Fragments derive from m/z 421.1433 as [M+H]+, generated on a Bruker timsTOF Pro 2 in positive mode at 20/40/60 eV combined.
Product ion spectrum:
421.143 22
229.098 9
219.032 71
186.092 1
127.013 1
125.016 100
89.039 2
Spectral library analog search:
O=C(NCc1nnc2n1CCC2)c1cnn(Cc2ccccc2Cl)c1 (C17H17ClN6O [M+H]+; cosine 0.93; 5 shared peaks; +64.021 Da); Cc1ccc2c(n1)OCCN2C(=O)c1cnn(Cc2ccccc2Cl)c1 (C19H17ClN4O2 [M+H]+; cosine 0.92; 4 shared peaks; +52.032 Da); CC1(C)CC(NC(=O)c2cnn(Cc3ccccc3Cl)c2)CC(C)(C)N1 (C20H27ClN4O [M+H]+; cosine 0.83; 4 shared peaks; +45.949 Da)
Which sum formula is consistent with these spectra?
C23H21ClN4O2
Give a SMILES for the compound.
O=C(c1cnn(Cc2ccccc2Cl)c1)N1CCC(c2nc3ccccc3o2)CC1
